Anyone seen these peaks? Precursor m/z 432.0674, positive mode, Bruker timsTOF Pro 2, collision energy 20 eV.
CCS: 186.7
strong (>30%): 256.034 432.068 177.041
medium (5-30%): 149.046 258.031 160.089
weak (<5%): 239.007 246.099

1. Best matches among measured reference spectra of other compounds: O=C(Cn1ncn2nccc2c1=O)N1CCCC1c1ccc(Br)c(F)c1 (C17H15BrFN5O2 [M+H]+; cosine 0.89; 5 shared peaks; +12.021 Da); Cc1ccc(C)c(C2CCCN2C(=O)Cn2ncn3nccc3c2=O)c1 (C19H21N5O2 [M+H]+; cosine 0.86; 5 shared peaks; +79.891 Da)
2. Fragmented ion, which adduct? [M+H]+
3. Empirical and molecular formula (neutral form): C18H18BrN5O3
4. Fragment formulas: 256.034 C11H15BrNO+, 239.007 C11H12BrO+, 177.041 C7H5N4O2+, 149.046 C6H5N4O+
5. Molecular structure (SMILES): COc1ccc(Br)cc1C1CCCN1C(=O)Cn1ncn2nccc2c1=O
